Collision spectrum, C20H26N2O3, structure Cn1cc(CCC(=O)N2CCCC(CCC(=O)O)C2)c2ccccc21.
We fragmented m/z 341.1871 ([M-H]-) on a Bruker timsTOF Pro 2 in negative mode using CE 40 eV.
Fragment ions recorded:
130.0675 7 <C9H8N->; 156.0816 39 <C11H10N->; 156.1025 100 <C8H14NO2->; 158.0993 10 <C11H12N->; 184.0770 6 <C12H10NO->; 297.1968 4 <C19H25N2O->; 341.1873 9 <C20H25N2O3->
